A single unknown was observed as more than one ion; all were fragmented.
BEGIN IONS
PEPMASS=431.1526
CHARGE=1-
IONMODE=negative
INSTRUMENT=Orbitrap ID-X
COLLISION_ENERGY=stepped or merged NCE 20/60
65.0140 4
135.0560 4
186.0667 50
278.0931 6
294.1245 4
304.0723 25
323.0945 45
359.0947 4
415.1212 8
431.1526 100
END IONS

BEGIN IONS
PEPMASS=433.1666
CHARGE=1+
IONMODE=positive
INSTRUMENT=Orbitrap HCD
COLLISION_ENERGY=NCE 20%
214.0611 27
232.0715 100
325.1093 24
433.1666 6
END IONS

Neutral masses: 432.1599 from 431.1526 as [M-H]-, 432.1593 from 433.1666 as [M+H]+.
{"formula": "C24H21FN4O3", "fragments": "from the [M-H]- precursor, 415.1212 C23H16FN4O3-, 323.0945 C17H12FN4O2-, 304.0723 C17H10N3O3-, 278.0931 C16H12N3O2-, 186.0667 C10H8N3O-", "name": "N-(4-FLUOROPHENYL)-9-(4-METHOXYPHENYL)-8-OXO-4H,5H,6H,7H,8H,9H-PYRAZOLO[3,2-B]QUINAZOLINE-3-CARBOXAMIDE", "smiles": "COc1ccc(C2C3=C(CCCC3=O)Nc3c(C(=O)Nc4ccc(F)cc4)cnn32)cc1"}
